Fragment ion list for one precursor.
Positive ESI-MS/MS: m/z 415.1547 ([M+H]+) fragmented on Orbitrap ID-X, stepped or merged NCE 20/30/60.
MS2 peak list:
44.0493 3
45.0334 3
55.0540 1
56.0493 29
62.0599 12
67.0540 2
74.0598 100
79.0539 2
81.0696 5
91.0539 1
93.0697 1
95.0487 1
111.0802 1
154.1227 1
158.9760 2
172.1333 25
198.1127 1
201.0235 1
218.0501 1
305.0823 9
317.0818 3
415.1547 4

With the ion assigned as [M+H]+, the free molecule has mass 415.1547 - 1.0073 = 414.1474.
Neutral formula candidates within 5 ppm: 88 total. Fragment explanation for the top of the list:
C19H28ClN2O4P -0.2 ppm, 100%
C15H27FN2O8S +0.5 ppm, 100%
C20H28Cl2N2O3 -0.7 ppm, 100%
C14H25F2N4O6P -1.3 ppm, 100%
Fragment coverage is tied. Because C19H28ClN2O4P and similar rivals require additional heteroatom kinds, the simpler C20H28Cl2N2O3 is chosen (-0.7 ppm; RDBE 7).
What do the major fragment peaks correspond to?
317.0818 C14H19Cl2N2O2+, loss of C6H10O
305.0823 C13H19Cl2N2O2+, loss of C7H10O
172.1333 C9H18NO2+, loss of C11H11Cl2NO
81.0696 C6H9+, loss of C14H20Cl2N2O3
74.0598 C3H8NO+, loss of C17H21Cl2NO2
56.0493 C3H6N+, loss of C17H23Cl2NO3
45.0334 C2H5O+, loss of C18H24Cl2N2O2
These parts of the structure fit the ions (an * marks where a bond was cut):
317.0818 *CN(CCO*)C(=O)NCC(C)(C)c1ccc(Cl)c(Cl)c1
305.0823 *OCCN(*)C(=O)NCC(C)(C)c1ccc(Cl)c(Cl)c1
172.1333 *N1CCOC2(CCOCC2)CC1
Structure: O1CCC2(CC1)CCN(C(=O)NCC(C)(C)c1ccc(Cl)c(Cl)c1)CCO2 (C20H28Cl2N2O3).
